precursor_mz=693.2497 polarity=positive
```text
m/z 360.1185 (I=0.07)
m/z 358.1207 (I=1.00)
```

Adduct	[2M+Na]+
Formula	C16H21N3O3S
Rdbe	8
Instrument	Bruker timsTOF Pro 2
Collision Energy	20 eV
Ccs	262.2
